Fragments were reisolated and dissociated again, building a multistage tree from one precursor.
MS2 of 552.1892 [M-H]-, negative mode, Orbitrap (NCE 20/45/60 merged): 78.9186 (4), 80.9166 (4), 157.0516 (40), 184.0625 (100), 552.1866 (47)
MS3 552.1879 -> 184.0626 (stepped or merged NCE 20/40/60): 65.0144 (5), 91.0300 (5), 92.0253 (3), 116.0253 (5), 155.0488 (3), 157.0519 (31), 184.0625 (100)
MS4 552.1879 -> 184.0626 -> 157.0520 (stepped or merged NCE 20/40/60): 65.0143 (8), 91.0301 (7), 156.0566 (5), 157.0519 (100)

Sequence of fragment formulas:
C26H22F4N9O- -(C17H16F4N4O)-> C9H6N5- -(CHN)-> C8H5N4-
formula: C26H23F4N9O
class: Pyridines and derivatives / Pyridinecarboxylic acids and derivatives
smiles: N#CCC1(n2cc(-c3ncnc4[nH]ccc34)cn2)CN(C2CCN(C(=O)c3ccnc(C(F)(F)F)c3F)CC2)C1
name: Itacitinib
